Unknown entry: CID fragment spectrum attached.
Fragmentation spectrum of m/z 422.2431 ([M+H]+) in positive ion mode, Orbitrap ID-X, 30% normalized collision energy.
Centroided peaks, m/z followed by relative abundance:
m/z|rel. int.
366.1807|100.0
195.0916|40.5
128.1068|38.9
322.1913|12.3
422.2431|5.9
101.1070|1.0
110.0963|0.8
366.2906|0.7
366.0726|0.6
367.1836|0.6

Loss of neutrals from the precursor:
C4H8 (butene) to 366.1807; C5H8O2 (a Boc group, as isobutene + CO2) to 322.1913
Provide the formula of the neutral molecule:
C25H31N3O3
Canonical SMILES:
CC(C)(C)OC(=O)N1CCC(C(CO)n2c(-c3ccccc3)nc3ccccc32)CC1
